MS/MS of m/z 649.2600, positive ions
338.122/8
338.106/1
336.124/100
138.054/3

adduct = [2M+Na]+
neutral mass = 313.1348
formula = C15H23NO4S
fragments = 336.124 C15H23NNaO4S+
rdbe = 5
smiles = COCC(=O)NCCS(=O)(=O)c1ccc(C(C)(C)C)cc1
instrument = Bruker timsTOF Pro 2
collision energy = 60 eV
ccs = 267.1
